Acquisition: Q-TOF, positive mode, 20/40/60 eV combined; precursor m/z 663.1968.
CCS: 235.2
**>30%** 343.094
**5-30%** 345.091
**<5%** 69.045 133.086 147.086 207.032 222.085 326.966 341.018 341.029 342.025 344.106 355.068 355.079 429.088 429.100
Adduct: [2M+Na]+
Formula: C15H17ClN4O2
Smiles: c1(C)n[nH]c(C2CN(C(=O)Cc3ccccc3Cl)CCO2)n1
